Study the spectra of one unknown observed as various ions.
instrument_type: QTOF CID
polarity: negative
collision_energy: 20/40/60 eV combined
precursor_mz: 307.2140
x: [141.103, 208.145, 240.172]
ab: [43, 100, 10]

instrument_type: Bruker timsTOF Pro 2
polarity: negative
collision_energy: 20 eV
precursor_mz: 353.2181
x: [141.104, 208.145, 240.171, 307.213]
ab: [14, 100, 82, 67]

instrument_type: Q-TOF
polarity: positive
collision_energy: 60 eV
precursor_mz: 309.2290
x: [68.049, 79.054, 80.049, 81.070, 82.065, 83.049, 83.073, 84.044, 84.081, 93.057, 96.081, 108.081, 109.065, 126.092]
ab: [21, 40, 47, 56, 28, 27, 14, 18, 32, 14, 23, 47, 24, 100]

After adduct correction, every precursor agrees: 308.2213 from 307.2140 as [M-H]-, 308.2199 from 353.2181 as [M+HCOO]-, 308.2217 from 309.2290 as [M+H]+.
Q: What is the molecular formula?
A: C16H28N4O2
Q: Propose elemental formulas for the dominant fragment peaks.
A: from the [M+H]+ precursor, 126.092 C7H12NO+; 108.081 C7H10N+; 81.070 C6H9+; 80.049 C5H6N+; 79.054 C6H7+
Q: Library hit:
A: 3-{[(2-cyano-2-methylethyl)carbamoyl]methyl}-N-(2-methylpropyl)piperidine-1-carboxamide
Q: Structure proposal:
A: CC(C)CNC(=O)N1CCCC(CC(=O)NCC(C)C#N)C1
